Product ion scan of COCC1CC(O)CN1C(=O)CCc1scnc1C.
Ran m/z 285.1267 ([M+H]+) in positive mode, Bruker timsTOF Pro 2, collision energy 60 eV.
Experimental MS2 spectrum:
65.039  3,
67.042  4,
70.996  3,
80.050  12,
82.029  3,
82.066  19,
85.011  34,
92.050  7,
98.006  2,
99.014  2,
99.027  5,
100.022  4,
100.076  11,
110.061  5,
112.022  100,
126.038  46,
154.033  4
